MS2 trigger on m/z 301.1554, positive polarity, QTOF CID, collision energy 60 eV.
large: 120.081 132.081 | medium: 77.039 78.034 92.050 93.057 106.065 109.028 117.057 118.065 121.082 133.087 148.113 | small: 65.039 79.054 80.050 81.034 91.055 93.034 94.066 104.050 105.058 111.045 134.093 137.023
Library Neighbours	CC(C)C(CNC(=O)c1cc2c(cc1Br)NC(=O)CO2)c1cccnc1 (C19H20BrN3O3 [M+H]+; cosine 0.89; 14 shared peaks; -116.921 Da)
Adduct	[M+H]+
Candidate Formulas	C17H20N2O3 (+2.4 ppm), C15H25O4P (-3.1 ppm), C13H24F3O2P (+5.1 ppm); 32 CHNOPSFCl formulas within 10 ppm
Formula	C17H20N2O3
Fragments	148.113 C10H14N+; 132.081 C9H10N+; 120.081 C8H10N+; 118.065 C8H8N+; 117.057 C8H7N+; 106.065 C7H8N+; 93.057 C6H7N+; 92.050 C6H6N+
Smiles	CC(C)C(CNC(=O)c1cc(O)cc(O)c1)c1cccnc1
Name	3,5-dihydroxy-N-[3-methyl-2-(pyridin-3-yl)butyl]benzamide
